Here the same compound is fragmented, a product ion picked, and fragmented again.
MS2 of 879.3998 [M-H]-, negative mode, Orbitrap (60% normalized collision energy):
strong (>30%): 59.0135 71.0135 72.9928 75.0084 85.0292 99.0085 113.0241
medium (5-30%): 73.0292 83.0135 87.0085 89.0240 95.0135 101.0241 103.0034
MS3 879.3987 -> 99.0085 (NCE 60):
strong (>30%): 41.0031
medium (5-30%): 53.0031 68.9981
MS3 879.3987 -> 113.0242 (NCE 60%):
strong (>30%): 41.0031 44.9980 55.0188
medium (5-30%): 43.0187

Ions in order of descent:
C44H63O18- -(C40H60O15)-> C4H3O3-
C44H63O18- -(C39H58O15)-> C5H5O3-
1. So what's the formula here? C44H64O18
2. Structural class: Lipids and lipid-like molecules > Prenol lipids > Terpene glycosides
3. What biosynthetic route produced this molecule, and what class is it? Terpenoids; Triterpenoids
4. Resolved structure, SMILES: CC(=O)OC1CC(C)(C(=O)O)CC2C3=CC(=O)C4C5(C)CCC(OC6OC(C(=O)O)C(O)C(O)C6OC6OC(C(=O)O)C(O)C(O)C6O)C(C)(C)C5CCC4(C)C3(C)CCC12C
5. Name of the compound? 22-Acetoxyglycyrrhizin
